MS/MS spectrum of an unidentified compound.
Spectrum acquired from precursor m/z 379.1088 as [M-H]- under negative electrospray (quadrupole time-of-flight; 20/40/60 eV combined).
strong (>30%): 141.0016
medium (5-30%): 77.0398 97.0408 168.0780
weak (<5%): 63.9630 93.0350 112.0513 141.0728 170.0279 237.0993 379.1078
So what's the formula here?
C16H20N4O5S
Output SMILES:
Cc1cc(NC(=O)CN(C)C(=O)CN(C)S(=O)(=O)c2ccccc2)no1
